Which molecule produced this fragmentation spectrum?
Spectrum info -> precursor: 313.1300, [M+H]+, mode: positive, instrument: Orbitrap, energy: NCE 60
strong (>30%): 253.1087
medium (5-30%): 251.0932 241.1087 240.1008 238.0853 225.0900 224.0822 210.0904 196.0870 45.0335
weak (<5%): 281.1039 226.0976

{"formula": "C16H16N4O3", "smiles": "n1c(OC)ccc2nc(-c3ccc(NC(=O)COC)cc3)cn12"}
